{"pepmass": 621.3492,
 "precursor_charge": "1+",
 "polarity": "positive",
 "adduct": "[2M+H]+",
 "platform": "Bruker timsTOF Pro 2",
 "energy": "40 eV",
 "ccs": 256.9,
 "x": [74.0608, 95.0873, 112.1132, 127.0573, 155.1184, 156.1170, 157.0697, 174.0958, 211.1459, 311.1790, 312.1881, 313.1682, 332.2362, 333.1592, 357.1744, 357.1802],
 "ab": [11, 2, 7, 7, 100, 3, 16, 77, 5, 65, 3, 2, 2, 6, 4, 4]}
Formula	C16H26N2O2S
Smiles	O=C(NCC1CC=CCC1)NC1CCOC2(CCSC2)C1
